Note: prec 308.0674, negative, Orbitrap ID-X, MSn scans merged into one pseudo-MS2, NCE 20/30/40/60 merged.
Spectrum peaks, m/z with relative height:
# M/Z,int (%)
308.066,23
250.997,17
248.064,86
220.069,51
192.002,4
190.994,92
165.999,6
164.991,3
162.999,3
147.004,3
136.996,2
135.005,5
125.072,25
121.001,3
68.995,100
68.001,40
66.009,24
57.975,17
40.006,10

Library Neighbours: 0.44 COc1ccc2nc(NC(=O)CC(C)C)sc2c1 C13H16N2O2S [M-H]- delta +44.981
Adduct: [M-H]-
Candidate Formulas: C16H11N3O4 (-0.9 ppm), C8H13ClFN7O3 (-1.8 ppm), C7H17ClFN3O7 (+2.5 ppm), C9H11N9O2S (-3.1 ppm), C11H14F3N3O2S (-3.9 ppm); 28 CHNOPSFCl formulas within 5 ppm
Formula: C11H14F3N3O2S
Groups: amide; lactam; thioether; trifluoromethyl
Smiles: FC(F)(F)C1(NC(=O)C(C)(C)C)N=C2SCCN2C1=O
